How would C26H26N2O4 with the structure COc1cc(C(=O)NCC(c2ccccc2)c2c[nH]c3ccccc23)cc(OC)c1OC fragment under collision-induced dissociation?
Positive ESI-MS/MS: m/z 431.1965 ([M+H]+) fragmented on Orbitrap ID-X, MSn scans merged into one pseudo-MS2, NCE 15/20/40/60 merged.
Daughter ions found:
high	103.054, 195.065, 220.112, 314.139
mid	53.039, 81.033, 139.075, 152.047
